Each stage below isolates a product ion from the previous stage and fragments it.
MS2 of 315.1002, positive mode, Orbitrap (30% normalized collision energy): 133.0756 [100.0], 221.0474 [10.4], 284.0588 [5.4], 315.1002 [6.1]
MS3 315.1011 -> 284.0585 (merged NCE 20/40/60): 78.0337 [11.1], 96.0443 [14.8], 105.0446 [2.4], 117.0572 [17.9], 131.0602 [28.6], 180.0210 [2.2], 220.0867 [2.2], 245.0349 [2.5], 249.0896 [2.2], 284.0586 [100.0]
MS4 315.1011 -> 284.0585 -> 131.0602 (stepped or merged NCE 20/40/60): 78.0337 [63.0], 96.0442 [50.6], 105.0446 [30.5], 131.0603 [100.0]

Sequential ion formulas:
C16H16ClN4O+ -(CH5N)-> C15H11ClN3O+ -(C7H4ClNO)-> C8H7N2+
Question: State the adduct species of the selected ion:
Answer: [M+H]+
Question: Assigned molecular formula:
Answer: C16H15ClN4O
Question: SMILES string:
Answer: CN(c1nc2ccc(Cl)cc2o1)C1CN(c2ccccn2)C1
